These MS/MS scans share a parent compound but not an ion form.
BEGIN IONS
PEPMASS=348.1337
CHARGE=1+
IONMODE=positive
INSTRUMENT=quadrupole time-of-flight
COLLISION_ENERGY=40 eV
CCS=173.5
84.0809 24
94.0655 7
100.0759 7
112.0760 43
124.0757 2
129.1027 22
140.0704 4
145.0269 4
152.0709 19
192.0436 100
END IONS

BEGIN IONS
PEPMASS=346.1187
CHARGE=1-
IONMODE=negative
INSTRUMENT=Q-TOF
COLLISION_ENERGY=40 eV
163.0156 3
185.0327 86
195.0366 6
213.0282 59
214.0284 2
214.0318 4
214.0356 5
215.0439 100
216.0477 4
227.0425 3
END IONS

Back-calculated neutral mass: 347.1264 from 348.1337 as [M+H]+, 347.1260 from 346.1187 as [M-H]-.
{"formula": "C15H17F4N3O2", "fragments": "from the [M+H]+ precursor, 192.0436 C8H6F4N+, 152.0709 C8H10NO2+, 129.1027 C6H13N2O+, 112.0760 C6H10NO+, 84.0809 C5H10N+", "name": "1-(2-{[2-fluoro-5-(trifluoromethyl)phenyl]amino}acetyl)piperidine-3-carboxamide", "smiles": "NC(=O)C1CCCN(C(=O)CNc2cc(C(F)(F)F)ccc2F)C1"}
